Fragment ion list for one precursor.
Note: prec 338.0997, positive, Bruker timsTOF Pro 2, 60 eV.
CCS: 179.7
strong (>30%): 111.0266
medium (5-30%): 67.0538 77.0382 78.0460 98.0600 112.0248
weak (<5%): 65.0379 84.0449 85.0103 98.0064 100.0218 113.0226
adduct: [M+H]+
precursor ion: C15H20N3O2S2+
formula: C15H19N3O2S2
rdbe: 8
smiles: s1c(C)ccc1CNC(=O)CN1CCOC(c2nccs2)C1
